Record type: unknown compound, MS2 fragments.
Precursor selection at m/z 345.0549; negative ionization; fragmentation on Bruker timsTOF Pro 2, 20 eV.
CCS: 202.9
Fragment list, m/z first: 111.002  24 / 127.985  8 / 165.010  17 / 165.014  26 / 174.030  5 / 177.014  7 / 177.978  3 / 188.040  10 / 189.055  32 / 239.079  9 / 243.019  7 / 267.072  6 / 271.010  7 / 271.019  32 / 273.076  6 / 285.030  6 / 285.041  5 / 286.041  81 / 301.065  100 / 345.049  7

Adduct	[M-H]-
Formula	C16H14N2O5S
Smiles	COc1cccc2c1OCC(C(=O)NCc1nc(C(=O)O)cs1)=C2
Name	2-{[(8-methoxy-2H-chromen-3-yl)formamido]methyl}-1,3-thiazole-4-carboxylic acid
